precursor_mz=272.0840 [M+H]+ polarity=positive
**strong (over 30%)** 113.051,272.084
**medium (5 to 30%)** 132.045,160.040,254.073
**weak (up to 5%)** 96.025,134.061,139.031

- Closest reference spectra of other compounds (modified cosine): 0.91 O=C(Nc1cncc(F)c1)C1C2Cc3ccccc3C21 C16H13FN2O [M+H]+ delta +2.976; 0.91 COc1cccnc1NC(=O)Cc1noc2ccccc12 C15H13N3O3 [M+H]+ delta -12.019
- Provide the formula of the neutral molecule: C14H10FN3O2
- Resolved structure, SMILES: O=C(Cc1noc2ccccc12)Nc1ccc(F)cn1
- Instrument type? Bruker timsTOF Pro 2
- CE: 20 eV
- Collision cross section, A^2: 158.2
